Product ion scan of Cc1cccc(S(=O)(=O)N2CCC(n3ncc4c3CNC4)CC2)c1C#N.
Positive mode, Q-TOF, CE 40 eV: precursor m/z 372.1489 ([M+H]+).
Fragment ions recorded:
m/e,Intensity [%],annotation
80.0495,100.0,C5H6N+
82.0649,15.5,C5H8N+
83.0608,11.4,
83.0730,16.7,C5H9N+
110.0716,31.3,C5H8N3+
116.0498,82.4,C8H6N+
144.0563,32.5,C8H6N3+
164.0167,64.6,C8H6NOS+
175.1107,48.2,
180.0123,73.7,C8H6NO2S+
182.0278,25.9,C8H8NO2S+
197.0382,26.3,C8H9N2O2S+
209.0382,52.4,C9H9N2O2S+
233.0377,22.7,C11H9N2O2S+
261.0694,73.3,C13H13N2O2S+
263.0834,66.8,
Collision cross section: 180.9
